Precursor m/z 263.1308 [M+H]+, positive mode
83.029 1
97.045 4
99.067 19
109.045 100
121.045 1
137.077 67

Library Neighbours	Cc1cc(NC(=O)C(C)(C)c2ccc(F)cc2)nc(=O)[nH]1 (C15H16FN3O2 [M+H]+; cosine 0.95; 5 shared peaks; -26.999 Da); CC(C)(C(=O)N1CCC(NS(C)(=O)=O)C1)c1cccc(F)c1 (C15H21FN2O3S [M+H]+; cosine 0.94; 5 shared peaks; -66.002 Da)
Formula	C13H15FN4O
Fragments	137.077 C9H10F+, 109.045 C7H6F+, 99.067 C3H7N4+, 97.045 C6H6F+
Smiles	Cn1cnnc1NC(=O)C(C)(C)c1ccc(F)cc1
Name	2-(4-fluorophenyl)-2-methyl-N-(4-methyl-4H-1,2,4-triazol-3-yl)propanamide
Instrument	Bruker timsTOF Pro 2
Collision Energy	40 eV
Ccs	157.4
